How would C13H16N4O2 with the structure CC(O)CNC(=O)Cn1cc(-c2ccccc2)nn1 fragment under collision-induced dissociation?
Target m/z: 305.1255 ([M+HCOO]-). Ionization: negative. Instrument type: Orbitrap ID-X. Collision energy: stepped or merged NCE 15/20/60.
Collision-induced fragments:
# mass/charge,rel_int,label
41.9981,8,CNO-
44.9977,10,
68.0249,11,C2H2N3-
100.0400,3,C4H6NO2-
101.0392,3,
116.0501,17,
124.0875,6,
130.0657,4,
157.0765,3,
173.0714,13,
187.0870,27,
213.1028,6,
231.1133,12,
259.1193,100,C13H15N4O2-
